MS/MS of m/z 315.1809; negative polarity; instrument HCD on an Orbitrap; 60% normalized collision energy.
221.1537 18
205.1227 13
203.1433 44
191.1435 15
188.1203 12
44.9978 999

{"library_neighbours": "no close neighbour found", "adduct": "[M+HCOO]-", "formula": "C15H26O4", "class": "Organooxygen compounds / Alcohols and polyols", "np_class": "Terpenoids / Sesquiterpenoids", "smiles": "CC1(C)CCCC2(C)C1C(O)C=C(CO)C2(O)CO", "name": "12-Hydroxy-6-epi-albrassitriol"}
